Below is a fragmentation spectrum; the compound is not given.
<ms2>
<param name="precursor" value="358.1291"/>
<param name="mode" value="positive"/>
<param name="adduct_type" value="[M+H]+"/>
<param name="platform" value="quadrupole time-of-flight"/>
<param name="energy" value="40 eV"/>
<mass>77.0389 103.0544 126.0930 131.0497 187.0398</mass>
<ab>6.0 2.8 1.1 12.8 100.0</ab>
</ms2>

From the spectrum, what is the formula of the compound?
C19H19NO6
Q: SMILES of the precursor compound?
O=C(c1ccc(Oc2ccccc2)o1)N1CC2COCCC2(C(=O)O)C1
